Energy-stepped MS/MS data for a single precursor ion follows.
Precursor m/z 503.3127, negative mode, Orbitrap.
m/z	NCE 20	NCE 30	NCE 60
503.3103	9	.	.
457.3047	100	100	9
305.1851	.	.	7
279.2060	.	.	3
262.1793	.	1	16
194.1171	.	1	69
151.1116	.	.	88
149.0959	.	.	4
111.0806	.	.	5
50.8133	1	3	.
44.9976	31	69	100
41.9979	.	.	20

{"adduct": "[M+HCOO]-", "fragments": "262.1793 C16H24NO2-; 194.1171 C11H16NO2-; 151.1116 C10H15O-; 41.9979 CNO-", "formula": "C27H42N2O4", "smiles": "CC12CCC(C(=O)NCCCCCNC(=O)C34CCC(C)(C(=O)C3)C4(C)C)(CC1=O)C2(C)C"}
